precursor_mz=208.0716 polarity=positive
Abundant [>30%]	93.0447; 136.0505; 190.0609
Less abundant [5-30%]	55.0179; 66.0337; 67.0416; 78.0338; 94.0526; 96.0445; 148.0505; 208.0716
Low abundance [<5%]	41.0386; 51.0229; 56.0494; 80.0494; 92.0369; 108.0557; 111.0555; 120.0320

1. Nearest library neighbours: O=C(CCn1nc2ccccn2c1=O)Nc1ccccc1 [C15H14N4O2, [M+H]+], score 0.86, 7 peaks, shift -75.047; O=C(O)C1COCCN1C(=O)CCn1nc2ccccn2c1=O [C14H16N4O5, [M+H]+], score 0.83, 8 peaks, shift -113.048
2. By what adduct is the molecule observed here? [M+H]+
3. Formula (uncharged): C9H9N3O3
4. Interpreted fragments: 190.0609 C9H8N3O2+, 148.0505 C7H6N3O+, 136.0505 C6H6N3O+, 55.0179 C3H3O+
5. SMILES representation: c1ccn2c(=O)n(CCC(=O)O)nc2c1
6. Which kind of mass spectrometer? Orbitrap ID-X, MSn scans merged into one pseudo-MS2
7. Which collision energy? NCE 15/20/40/60 merged
